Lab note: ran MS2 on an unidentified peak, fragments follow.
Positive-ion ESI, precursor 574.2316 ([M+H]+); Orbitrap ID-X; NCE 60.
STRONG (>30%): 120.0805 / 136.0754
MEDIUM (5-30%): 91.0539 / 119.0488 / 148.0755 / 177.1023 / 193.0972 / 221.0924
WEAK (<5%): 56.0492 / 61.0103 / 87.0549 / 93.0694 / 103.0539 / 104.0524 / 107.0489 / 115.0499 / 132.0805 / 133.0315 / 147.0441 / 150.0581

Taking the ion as [M+H]+, the neutral mass is 574.2316 - 1.0073 = 573.2243 Da.
254 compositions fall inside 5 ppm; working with C27H35N5O7S (-2.4 ppm; RDBE 13).
Fragment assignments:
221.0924 C11H13N2O3+, loss of C16H23N3O4S
193.0972 C10H13N2O2+, loss of C17H23N3O5S
177.1023 C10H13N2O+, loss of C17H23N3O6S
148.0755 C9H10NO+, loss of C18H26N4O6S
136.0754 C8H10NO+, loss of C19H26N4O6S; tyrosine immonium
120.0805 C8H10N+, loss of C19H26N4O7S; phenylalanine immonium
119.0488 C8H7O+, loss of C19H29N5O6S
104.0524 C4H10NS+, loss of C23H26N4O7
91.0539 C7H7+, loss of C20H29N5O7S; benzyl/tropylium
Observed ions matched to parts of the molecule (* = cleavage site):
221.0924 *C(=O)CNC(=O)C(N)Cc1ccc(O)cc1
193.0972 *CNC(=O)C(N)Cc1ccc(O)cc1
136.0754 *C(N)Cc1ccc(O)cc1
119.0488 *C(*)Cc1ccc(O)cc1
Biosynthetic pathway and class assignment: Amino acids and Peptides > Small peptides > Tripeptides
Known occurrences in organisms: Mytilus edulis
Spectrum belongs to MET-enkephalin (C27H35N5O7S); structure given as CSCCC(NC(=O)C(Cc1ccccc1)NC(=O)CNC(=O)CNC(=O)C(N)Cc1ccc(O)cc1)C(=O)O.
